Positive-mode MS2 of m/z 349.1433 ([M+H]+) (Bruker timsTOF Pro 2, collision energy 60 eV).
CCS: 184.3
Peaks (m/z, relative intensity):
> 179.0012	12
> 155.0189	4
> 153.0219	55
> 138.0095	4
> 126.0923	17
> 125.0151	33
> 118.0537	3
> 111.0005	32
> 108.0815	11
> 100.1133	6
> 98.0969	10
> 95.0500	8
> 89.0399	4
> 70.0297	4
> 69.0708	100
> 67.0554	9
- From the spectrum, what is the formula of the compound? C17H21ClN4O2
- Output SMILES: CN(C(=O)NCCc1nc(-c2cccc(Cl)c2)no1)C1CCCC1
